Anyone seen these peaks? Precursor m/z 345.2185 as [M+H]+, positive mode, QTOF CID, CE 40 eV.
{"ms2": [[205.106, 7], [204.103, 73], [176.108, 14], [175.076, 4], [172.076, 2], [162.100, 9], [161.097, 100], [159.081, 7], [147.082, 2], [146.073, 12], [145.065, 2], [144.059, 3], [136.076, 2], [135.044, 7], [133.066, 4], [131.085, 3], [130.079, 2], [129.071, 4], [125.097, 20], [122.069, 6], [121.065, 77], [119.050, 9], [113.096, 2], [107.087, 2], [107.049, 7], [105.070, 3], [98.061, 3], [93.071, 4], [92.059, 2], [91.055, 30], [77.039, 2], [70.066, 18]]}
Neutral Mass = 344.2100
Precursor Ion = C20H29N2O3+
Fragments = 204.103 C12H14NO2+; 176.108 C11H14NO+; 161.097 C11H13O+; 146.073 C10H10O+; 125.097 C8H13O+; 121.065 C8H9O+; 91.055 C7H7+; 70.066 C4H8N+
Diagnostic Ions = 91.055 = benzyl/tropylium, 70.066 = pyrrolinium (proline/pyrrolidine immonium)
Formula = C20H28N2O3
Rdbe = 8
Groups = methoxy; urea; benzene ring; pyrrolidine
Smiles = C=C(C)C1OCCC1CNC(=O)N1CCCC1c1ccccc1OC
